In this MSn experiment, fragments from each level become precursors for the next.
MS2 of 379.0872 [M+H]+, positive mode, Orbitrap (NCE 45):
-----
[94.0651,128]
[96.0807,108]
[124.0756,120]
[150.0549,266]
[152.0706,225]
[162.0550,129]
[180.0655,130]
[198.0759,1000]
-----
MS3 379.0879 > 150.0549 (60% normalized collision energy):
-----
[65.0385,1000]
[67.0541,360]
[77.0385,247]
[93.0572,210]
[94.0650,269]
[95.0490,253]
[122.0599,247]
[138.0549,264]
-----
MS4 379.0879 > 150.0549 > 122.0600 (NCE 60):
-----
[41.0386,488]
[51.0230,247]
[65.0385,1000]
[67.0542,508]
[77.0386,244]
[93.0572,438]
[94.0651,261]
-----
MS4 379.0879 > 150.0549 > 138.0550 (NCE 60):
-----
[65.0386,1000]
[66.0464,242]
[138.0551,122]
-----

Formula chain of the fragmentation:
C18H20ClN2O3S+ -(C10H12ClNOS)-> C8H8NO2+ -(CO)-> C7H8NO+
C18H20ClN2O3S+ -(C10H12ClNOS)-> C8H8NO2+ -(C)-> C7H8NO2+
{"formula": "C18H19ClN2O3S", "smiles": "O=C(c1coc(C2CCOCC2)n1)N1CCCSc2ccc(Cl)cc21", "name": "7-chloro-5-[2-(oxan-4-yl)-1,3-oxazole-4-carbonyl]-2,3,4,5-tetrahydro-1,5-benzothiazepine"}
